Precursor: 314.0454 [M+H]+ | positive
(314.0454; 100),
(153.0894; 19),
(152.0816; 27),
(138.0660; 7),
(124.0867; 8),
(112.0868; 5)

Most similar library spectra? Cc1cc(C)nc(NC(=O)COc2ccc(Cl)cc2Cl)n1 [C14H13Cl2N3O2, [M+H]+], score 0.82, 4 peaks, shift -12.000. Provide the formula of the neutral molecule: C13H13Cl2N3O2. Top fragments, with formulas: 153.0894 C7H11N3O+, 152.0816 C7H10N3O+, 138.0660 C6H8N3O+, 124.0867 C6H10N3+, 112.0868 C5H10N3+. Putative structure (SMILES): Cc1cc(NC(=O)COc2ccc(Cl)cc2Cl)n(C)n1. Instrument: Orbitrap ID-X. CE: 20% (normalized).
